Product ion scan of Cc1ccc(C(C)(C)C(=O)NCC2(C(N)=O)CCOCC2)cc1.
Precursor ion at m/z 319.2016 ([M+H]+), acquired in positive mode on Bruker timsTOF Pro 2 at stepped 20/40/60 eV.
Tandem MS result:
mz,intensity
302.176,74
274.181,30
244.170,3
133.102,100
105.071,49
97.066,3
93.071,5
Ion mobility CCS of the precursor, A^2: 176.0
